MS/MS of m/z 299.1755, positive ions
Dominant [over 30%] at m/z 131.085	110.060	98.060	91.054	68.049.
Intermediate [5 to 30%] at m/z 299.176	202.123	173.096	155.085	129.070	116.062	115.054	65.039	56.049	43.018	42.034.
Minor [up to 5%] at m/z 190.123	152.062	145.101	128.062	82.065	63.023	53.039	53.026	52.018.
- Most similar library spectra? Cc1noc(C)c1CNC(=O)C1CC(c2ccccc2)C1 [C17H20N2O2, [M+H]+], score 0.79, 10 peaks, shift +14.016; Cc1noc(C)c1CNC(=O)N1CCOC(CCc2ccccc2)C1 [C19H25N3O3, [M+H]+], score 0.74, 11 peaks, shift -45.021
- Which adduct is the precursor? [M+H]+
- Provide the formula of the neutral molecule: C18H22N2O2
- Assign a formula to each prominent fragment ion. 173.096 C12H13O+, 131.085 C10H11+, 110.060 C6H8NO+, 98.060 C5H8NO+, 91.054 C7H7+, 68.049 C4H6N+, 65.039 C5H5+, 43.018 C2H3O+
- Substructure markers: 91.054 = benzyl/tropylium
- Which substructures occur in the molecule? amide; benzene ring
- Structure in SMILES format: Cc1noc(C)c1CNC(=O)CC1CCCc2ccccc21
- Instrument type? Orbitrap ID-X, MSn scans merged into one pseudo-MS2
- CE: merged NCE 20/30/40/60
